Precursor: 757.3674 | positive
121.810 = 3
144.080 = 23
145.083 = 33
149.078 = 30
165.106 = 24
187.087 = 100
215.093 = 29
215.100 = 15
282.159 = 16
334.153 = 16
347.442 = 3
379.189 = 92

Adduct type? [2M+H]+
What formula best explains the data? C20H22N6O2
Fragment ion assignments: 379.189 C20H23N6O2+, 215.093 C11H11N4O+
Structure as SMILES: CC(NC(=O)c1cccc(N(C)C)c1)c1ccc(-n2cc(C(N)=O)nn2)cc1
Instrument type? Bruker timsTOF Pro 2
Which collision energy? 40 eV
CCS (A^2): 268.2
